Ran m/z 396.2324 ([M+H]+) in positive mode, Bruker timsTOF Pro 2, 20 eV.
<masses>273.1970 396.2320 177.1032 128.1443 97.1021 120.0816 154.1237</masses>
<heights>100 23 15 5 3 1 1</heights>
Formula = C20H33N3O3S
Smiles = C(c1ccc(CNC(=O)N(C)C2CCC(C)CC2)cc1)S(=O)(=O)NC(C)C
